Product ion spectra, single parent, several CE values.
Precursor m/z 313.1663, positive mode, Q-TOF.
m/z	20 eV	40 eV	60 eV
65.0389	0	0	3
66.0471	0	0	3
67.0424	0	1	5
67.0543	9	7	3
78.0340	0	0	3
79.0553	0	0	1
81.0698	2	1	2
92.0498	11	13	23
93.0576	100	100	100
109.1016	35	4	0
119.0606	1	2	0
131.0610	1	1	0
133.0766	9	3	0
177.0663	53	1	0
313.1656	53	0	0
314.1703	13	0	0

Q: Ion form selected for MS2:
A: [M+H]+
Q: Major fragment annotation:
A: 177.0663 C9H9N2O2+; 109.1016 C8H13+; 93.0576 C6H7N+; 92.0498 C6H6N+
Q: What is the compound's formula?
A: C17H20N4O2
Q: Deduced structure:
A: O=C(OCC1CC2CCC1C2)c1cn(Cc2cccnc2)nn1
